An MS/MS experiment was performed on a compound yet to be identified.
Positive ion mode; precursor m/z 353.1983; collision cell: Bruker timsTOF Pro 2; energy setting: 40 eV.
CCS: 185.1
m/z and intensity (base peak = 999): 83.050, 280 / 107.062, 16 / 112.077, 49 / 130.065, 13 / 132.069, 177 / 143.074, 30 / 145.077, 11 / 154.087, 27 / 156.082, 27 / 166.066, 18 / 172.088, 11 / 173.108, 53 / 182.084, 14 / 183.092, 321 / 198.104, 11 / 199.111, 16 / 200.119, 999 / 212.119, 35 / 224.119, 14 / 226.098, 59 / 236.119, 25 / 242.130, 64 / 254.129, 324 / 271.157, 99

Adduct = [M+H]+
Formula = C20H24N4O2
Smiles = CC1CC1C(=O)NCCC(=O)Nc1c2c(nn1-c1ccccc1)CCC2
Name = 3-[(2-methylcyclopropyl)formamido]-N-{2-phenyl-2H,4H,5H,6H-cyclopenta[c]pyrazol-3-yl}propanamide
